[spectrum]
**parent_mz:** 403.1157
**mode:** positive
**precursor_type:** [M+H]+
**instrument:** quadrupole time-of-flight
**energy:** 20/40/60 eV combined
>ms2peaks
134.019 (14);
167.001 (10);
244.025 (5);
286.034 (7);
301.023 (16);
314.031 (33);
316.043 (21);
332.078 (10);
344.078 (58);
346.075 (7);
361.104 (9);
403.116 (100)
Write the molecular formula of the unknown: C20H22N2O3S2
Predicted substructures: amide, methoxy, benzene ring, thiophene, thiazole
Give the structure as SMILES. CCOc1ccc(-c2nc(-c3ccc(CCNC(C)=O)s3)cs2)cc1OC
